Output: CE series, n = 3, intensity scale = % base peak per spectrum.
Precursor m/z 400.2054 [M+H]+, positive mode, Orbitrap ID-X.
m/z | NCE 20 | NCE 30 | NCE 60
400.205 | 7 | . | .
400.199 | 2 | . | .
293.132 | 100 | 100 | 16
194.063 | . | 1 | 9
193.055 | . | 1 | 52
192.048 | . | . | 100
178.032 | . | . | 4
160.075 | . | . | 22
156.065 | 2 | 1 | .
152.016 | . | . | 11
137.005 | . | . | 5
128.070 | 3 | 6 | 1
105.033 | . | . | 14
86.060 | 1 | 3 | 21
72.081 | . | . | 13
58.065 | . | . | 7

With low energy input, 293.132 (C15H21N2O2S+) is the prominent product ion; with high energy input, 192.048 (C10H10NOS+) is.
Question: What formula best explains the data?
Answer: C22H29N3O2S
Question: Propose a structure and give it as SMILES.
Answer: CC(C)NC(=O)CSc1ccccc1C(=O)N(C)CCN(C)c1ccccc1
